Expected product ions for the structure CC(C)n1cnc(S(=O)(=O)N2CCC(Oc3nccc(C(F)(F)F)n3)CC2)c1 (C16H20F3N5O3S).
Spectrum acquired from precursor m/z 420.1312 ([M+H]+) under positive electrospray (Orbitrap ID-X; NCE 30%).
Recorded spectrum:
ions = {67.0542: 3, 159.0587: 3, 159.0804: 3, 160.0176: 3, 190.0645: 5, 191.0486: 7, 202.0647: 41, 214.0649: 3, 256.1117: 100}
